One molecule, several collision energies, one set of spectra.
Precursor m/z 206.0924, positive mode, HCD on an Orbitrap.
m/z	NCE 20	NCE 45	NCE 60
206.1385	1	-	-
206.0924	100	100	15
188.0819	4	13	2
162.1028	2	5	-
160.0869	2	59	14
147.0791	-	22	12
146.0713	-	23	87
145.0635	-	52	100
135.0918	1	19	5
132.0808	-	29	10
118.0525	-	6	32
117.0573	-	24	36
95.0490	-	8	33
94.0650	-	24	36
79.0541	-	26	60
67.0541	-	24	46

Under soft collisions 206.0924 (C10H12N3O2+) leads; under hard collisions 145.0635 (C8H7N3+) leads.
{"adduct": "[M+H]+", "fragments": "188.0819 C10H10N3O+, 160.0869 C9H10N3+, 147.0791 C8H9N3+, 146.0713 C8H8N3+, 145.0635 C8H7N3+", "formula": "C10H11N3O2", "smiles": "CC(C)c1ccnc2cc(C(=O)O)nn12"}
